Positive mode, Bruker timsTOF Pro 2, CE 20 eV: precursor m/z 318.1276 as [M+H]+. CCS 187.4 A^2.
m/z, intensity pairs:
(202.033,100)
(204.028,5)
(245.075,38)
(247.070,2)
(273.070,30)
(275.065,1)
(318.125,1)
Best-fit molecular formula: C16H19N3O2S. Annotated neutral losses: C2H7N (dimethylamine or ethylamine) to 273.070. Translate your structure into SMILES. CC(NC(=O)c1ccc(-c2nc(C)cs2)cc1)C(=O)NCC.
